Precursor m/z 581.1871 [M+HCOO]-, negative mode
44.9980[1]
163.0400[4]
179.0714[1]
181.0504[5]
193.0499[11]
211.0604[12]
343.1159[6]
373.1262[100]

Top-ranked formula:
C26H32O12
Interpreted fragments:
211.0604 C10H11O5-; 193.0499 C10H9O4-; 181.0504 C9H9O4-; 163.0400 C9H7O3-
What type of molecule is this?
Lignans, neolignans and related compounds > Lignan glycosides
npclassifier:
Shikimates and Phenylpropanoids > Lignans > Furofuranoid lignans
Structure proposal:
COc1cc(C2OCC3C(c4ccc(OC5OC(CO)C(O)C(O)C5O)c(OC)c4)OCC23O)ccc1O
Name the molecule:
8-Hydroxypinoresinol 4'-glucoside
Instrument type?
Orbitrap ID-X
Energy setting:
NCE 20%
